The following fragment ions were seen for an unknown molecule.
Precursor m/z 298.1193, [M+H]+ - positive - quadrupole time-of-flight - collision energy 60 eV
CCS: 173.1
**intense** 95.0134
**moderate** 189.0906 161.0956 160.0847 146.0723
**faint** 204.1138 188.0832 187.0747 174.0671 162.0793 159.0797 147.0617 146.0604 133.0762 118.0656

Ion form [M+H]+; neutral M computed as 298.1193 - 1.0073 = 297.1120.
32 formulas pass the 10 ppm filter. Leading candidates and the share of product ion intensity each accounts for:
C13H16FN3O4 -1.6 ppm, 98%
C16H15N3O3 +2.3 ppm, 98%
C9H12FN9O2 +7.5 ppm, 97%
C13H19N3O3S -9.1 ppm, 98%
Rather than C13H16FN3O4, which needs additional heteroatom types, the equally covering C16H15N3O3 is selected (+2.3 ppm, RDBE 11).
Sub-formulas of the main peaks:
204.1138 C11H14N3O+, loss of C5H2O2
188.0832 C10H10N3O+, loss of C6H6O2
146.0723 C8H8N3+, loss of C8H8O3
95.0134 C5H3O2+, loss of C11H13N3O
Parts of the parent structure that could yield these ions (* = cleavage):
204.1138 *Nc1cc(-c2cccc(OC)c2)nn1C
95.0134 *C(=O)c1ccoc1
Everything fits COc1cccc(-c2cc(NC(=O)c3ccoc3)n(C)n2)c1, a C16H15N3O3 molecule.
